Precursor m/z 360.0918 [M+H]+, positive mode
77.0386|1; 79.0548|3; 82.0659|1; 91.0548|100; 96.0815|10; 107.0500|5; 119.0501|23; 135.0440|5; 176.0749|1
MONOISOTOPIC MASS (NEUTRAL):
359.0861
Which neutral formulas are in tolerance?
C9H22N5O4PS2 (-1.6 ppm), C17H20Cl2FNO2 (-2.8 ppm), C15H21NO5S2 (-4.4 ppm), C21H11F2N3O (-6.9 ppm), C9H16F3N7OS2 (+9.9 ppm); 107 CHNOPSFCl formulas within 10 ppm
Based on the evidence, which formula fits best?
C15H21NO5S2
Molecule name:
1-(2,3-dihydro-1-benzofuran-7-sulfonyl)-3-(methanesulfonylmethyl)piperidine
Can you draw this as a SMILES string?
CS(=O)(=O)CC1CCCN(S(=O)(=O)c2cccc3c2OCC3)C1
MS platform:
Bruker timsTOF Pro 2
Energy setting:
60 eV
Collision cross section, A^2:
170.9
